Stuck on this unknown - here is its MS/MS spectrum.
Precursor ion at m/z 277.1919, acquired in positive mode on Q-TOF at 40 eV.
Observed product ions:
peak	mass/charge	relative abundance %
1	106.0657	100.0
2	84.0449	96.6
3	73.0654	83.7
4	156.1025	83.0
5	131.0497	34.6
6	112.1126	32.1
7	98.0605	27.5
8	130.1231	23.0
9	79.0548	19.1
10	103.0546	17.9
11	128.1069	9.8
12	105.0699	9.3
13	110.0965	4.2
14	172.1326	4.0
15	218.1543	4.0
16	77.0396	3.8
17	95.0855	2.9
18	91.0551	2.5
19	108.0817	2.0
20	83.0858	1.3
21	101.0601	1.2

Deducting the [M+H]+ adduct from the precursor gives 277.1919 - 1.0073 = 276.1846 Da.
Note: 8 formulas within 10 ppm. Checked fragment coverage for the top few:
C13H25FN2O3 -1.1 ppm, 67%
C16H24N2O2 +3.1 ppm, 100%
C9H21FN8O +8.6 ppm, 56%
C13H28N2O2S -9.1 ppm, 66%
Chosen: C16H24N2O2. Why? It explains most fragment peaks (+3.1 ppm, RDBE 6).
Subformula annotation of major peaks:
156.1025 C8H14NO2+, loss of C8H11N
131.0497 C9H7O+, loss of C7H18N2O
130.1231 C7H16NO+, loss of C9H9NO
112.1126 C7H14N+, loss of C9H11NO2
106.0657 C7H8N+, loss of C9H17NO2
98.0605 C5H8NO+, loss of C11H17NO
84.0449 C4H6NO+, loss of C12H19NO
79.0548 C6H7+, loss of C10H18N2O2
73.0654 C4H9O+, loss of C12H16N2O
Explained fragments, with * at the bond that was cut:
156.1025 *C(=O)N1CC(C)OC(C)(C)C1
131.0497 *C(=O)CC(*)c1ccccc1
130.1231 *N1CC(C)OC(C)(C)C1
106.0657 *C(N)c1ccccc1
Match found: C16H24N2O2 / CC1CN(C(=O)CC(N)c2ccccc2)CC(C)(C)O1
